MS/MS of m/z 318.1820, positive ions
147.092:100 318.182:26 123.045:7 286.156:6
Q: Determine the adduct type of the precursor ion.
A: [M+H]+
Q: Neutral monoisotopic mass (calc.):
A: 317.1739
Q: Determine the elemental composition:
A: C17H23N3O3
Q: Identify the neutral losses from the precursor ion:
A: CH4O (methanol) to 286.156
Q: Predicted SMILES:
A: COC1CC(c2nc(C)c(C)[nH]2)N(C(=O)c2c(C)coc2C)C1
Q: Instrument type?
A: Bruker timsTOF Pro 2
Q: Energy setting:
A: 20 eV
Q: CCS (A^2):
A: 176.2
